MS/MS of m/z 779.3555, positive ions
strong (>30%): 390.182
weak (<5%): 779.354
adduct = [2M+H]+
formula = C23H23N3O3
precursor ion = C46H47N6O6+
instrument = Bruker timsTOF Pro 2
collision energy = 20 eV
ccs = 280.6
